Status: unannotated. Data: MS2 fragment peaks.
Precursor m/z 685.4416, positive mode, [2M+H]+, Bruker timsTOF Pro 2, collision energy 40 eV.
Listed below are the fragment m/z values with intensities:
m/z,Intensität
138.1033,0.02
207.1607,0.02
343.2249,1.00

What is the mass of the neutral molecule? 342.2168
What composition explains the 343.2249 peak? C18H27N6O+
What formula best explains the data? C18H26N6O
Connectivity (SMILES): Cc1n[nH]c(C)c1CC(=O)N1CCCC1c1nnc2n1CCCCC2
